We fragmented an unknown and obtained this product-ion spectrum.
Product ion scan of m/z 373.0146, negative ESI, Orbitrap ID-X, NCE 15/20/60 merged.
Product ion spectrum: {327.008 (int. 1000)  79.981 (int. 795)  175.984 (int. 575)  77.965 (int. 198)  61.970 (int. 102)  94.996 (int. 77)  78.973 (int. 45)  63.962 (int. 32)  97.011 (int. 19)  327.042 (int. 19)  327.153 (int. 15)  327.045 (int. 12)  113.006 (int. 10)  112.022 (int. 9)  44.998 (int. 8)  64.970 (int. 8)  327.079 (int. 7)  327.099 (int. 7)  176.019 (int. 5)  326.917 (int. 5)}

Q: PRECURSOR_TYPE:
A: [M+HCOO]-
Q: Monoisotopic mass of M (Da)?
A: 328.0163
Q: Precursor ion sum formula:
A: C11H12F3N2O5S2-
Q: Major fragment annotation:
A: 327.008 C10H10F3N2O3S2-, 94.996 C5H3S-, 79.981 H2NO2S-, 77.965 NO2S-, 61.970 NOS-
Q: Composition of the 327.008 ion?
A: C10H10F3N2O3S2-
Q: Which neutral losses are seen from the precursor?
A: CH2O2 (formic acid from the adduct) to 327.008
Q: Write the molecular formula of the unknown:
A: C10H11F3N2O3S2
Q: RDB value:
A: 5
Q: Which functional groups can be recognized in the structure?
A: amide; sulfonamide; thiophene; trifluoromethyl
Q: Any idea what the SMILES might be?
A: NS(=O)(=O)c1ccc(CC(=O)NC2(C(F)(F)F)CC2)s1
